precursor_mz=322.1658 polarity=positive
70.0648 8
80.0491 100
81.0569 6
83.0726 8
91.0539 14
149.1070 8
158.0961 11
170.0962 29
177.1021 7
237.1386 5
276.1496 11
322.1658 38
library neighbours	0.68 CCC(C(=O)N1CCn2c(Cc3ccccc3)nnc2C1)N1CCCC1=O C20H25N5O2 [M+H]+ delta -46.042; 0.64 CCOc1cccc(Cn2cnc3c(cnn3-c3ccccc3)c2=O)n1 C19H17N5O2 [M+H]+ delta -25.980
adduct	[M+H]+
formula	C18H19N5O
rdbe	12
smiles	O=C(Cn1cccc1)N1CCC(n2cc(-c3ccccc3)nn2)C1
instrument	Orbitrap ID-X
collision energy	stepped or merged NCE 20/30/60
